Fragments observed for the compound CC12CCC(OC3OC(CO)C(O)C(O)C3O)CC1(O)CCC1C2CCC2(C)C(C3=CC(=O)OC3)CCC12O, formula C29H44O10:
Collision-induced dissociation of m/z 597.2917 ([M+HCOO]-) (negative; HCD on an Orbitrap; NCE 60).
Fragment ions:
44.998|0.181 <CHO2->
59.013|1.000 <C2H3O2->
71.013|0.696 <C3H3O2->
73.029|0.156 <C3H5O2->
85.029|0.345 <C4H5O2->
89.024|0.178 <C3H5O3->
101.024|0.287 <C4H5O3->
113.024|0.266 <C5H5O3->
389.233|0.206 <C23H33O5->
